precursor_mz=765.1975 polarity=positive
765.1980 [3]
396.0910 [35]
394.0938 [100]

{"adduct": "[2M+Na]+", "formula": "C19H18ClN3O3", "instrument": "Bruker timsTOF Pro 2", "collision_energy": "stepped 20/40/60 eV", "ccs": "267.1"}
